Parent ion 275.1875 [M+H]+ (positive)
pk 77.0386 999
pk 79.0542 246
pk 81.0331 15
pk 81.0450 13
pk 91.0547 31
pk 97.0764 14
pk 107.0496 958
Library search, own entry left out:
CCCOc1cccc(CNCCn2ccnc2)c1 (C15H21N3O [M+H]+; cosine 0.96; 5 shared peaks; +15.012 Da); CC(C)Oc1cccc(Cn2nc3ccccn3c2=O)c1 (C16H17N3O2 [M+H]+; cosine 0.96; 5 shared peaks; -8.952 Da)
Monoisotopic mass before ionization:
274.1794
Candidate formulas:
C15H22N4O (+3.1 ppm), C14H27ClN2O (-3.5 ppm), C15H30S2 (+4.9 ppm); 9 CHNOPSFCl formulas within 10 ppm
MolecularFormula:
C15H22N4O
Exercise: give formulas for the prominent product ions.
107.0496 C7H7O+, 79.0542 C6H7+, 77.0386 C6H5+
Which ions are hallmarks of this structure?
91.0547 = benzyl/tropylium; 77.0386 = phenyl
Top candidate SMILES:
CC(C)Oc1cccc(CN(C)Cc2cn(C)nn2)c1
MS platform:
Bruker timsTOF Pro 2
CE:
60 eV
Collision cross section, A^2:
171.2
